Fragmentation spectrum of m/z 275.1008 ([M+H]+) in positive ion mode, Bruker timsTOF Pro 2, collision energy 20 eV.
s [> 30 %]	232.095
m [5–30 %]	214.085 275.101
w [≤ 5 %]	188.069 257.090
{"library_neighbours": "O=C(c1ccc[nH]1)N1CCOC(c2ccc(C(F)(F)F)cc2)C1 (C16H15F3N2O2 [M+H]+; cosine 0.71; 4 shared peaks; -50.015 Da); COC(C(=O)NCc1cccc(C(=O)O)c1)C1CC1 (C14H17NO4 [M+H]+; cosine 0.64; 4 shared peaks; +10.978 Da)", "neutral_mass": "274.0929", "formula": "C12H13F3N2O2", "precursor_ion": "C12H14F3N2O2+", "fragments": "257.090 C12H12F3N2O+, 232.095 C11H13F3NO+, 214.085 C11H11F3N+, 188.069 C11H10NO2+", "neutral_losses": "H2O (water) to 257.090, CHNO (isocyanic acid) to 232.095", "smiles": "C1C(c2ccc(C(F)(F)F)cc2)OCCN1C(N)=O"}
